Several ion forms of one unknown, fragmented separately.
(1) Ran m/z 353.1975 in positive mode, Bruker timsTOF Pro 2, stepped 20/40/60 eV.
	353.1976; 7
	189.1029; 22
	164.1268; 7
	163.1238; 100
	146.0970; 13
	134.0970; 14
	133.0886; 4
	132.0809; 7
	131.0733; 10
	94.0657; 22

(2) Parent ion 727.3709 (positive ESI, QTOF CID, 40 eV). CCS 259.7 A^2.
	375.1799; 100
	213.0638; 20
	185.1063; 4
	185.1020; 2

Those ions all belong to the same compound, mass 352.1902 from 353.1975 as [M+H]+, 352.1908 from 727.3709 as [2M+Na]+.
Chemical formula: C20H24N4O2
Q: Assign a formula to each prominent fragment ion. from the [M+H]+ precursor, 189.1029 C11H13N2O+, 163.1238 C10H15N2+, 146.0970 C10H12N+, 134.0970 C9H12N+, 94.0657 C6H8N+
Tentative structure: Cc1cccc(C2CCCN2C(=O)NCCc2cccc(C(N)=O)c2)n1
